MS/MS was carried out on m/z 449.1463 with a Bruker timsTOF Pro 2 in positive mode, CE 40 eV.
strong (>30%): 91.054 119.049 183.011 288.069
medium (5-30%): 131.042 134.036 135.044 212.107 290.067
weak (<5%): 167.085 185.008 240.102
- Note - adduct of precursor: [M+H]+
- Determine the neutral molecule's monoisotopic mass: 448.1381
- Formula, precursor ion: C21H23F2N4O3S+
- What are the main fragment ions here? 288.069 C15H14NO3S+, 131.042 C5H5F2N2+, 119.049 C8H7O+, 91.054 C7H7+
- Peak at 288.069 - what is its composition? C15H14NO3S+
- If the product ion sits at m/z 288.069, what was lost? C6H9F2N3
- Anything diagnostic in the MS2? 91.054 = benzyl/tropylium
- What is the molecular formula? C21H22F2N4O3S
- How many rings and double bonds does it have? 12
- Structural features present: amide, sulfonamide, benzene ring, imidazole
- Compound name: 5-(benzylsulfamoyl)-N-{[1-(difluoromethyl)-1H-imidazol-2-yl]methyl}-N,2-dimethylbenzamide
- Structure, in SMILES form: Cc1ccc(S(=O)(=O)NCc2ccccc2)cc1C(=O)N(C)Cc1nccn1C(F)F
